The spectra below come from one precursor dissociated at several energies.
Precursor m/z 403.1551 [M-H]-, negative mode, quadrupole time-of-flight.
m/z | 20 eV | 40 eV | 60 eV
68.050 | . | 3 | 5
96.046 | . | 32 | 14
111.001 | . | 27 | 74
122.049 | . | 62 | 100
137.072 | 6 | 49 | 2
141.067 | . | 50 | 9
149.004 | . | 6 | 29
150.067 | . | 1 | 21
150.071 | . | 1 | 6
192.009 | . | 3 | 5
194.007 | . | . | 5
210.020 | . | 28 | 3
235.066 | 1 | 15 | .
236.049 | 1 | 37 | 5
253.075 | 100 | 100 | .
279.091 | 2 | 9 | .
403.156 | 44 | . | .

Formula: C20H25ClN4O3
Smiles: Cc1noc(C2CCCN(C(=O)C(NC(=O)c3ccc(Cl)cc3)C(C)C)C2)n1
